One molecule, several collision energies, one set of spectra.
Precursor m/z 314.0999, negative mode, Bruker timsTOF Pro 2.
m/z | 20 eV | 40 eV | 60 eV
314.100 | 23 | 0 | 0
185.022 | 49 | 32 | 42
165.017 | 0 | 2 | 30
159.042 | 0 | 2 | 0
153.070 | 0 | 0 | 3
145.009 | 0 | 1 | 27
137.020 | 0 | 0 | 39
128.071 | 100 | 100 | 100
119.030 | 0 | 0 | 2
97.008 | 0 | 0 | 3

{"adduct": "[M-H]-", "fragments": "185.022 C9H4F3O-; 145.009 C9H2FO-; 137.020 C8H3F2-; 128.071 C6H10NO2-", "formula": "C15H16F3NO3", "smiles": "O=C(O)C1CCN(C(=O)Cc2ccc(C(F)(F)F)cc2)CC1"}
